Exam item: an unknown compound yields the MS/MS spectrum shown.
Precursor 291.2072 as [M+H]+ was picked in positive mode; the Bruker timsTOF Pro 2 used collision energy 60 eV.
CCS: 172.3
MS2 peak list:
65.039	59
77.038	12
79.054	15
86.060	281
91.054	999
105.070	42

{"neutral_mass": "290.1994", "precursor_ion": "C17H27N2O2+", "fragments": "105.070 C8H9+; 91.054 C7H7+; 86.060 C4H8NO+; 65.039 C5H5+", "diagnostic_ions": "91.054 = benzyl/tropylium", "formula": "C17H26N2O2", "rdbe": "6", "groups": "amide, secondary amine, benzene ring, morpholine", "smiles": "CCCC(CCc1ccccc1)NC(=O)C1CNCCO1"}
